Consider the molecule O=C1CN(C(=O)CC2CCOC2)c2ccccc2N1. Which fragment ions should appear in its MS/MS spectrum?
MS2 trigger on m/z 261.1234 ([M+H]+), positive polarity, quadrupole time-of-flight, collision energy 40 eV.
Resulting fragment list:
major, 30-100% | 149.0718 [C8H9N2O+], 147.0558 [C8H7N2O+], 121.0766 [C7H9N2+], 119.0609 [C7H7N2+]
moderate, 5-30% | 132.0687 [C8H8N2+], 131.0613 [C8H7N2+], 94.0654 [C6H8N+], 93.0575 [C6H7N+], 92.0494 [C6H6N+], 69.0336 [C4H5O+]
minor, 0-5% | 173.0719 [C10H9N2O+], 132.0450 [C8H6NO+], 104.0500 [C7H6N+]
CCS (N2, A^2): 157.2
